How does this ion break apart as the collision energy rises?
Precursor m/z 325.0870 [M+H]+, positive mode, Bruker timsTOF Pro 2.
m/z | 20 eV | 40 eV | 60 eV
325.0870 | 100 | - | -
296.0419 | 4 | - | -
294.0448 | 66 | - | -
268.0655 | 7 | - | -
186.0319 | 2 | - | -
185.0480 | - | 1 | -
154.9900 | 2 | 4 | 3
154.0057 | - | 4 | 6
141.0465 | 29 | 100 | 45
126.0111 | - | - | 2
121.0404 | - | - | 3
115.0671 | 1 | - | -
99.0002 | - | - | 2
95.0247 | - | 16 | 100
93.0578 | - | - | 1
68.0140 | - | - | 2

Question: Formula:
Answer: C14H14ClFN4O2
Question: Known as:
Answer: N-[3-chloro-4-(methylcarbamoyl)phenyl]-1-(2-fluoroethyl)-1H-pyrazole-4-carboxamide
Question: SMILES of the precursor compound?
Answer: C(F)Cn1cc(C(=O)Nc2ccc(C(=O)NC)c(Cl)c2)cn1
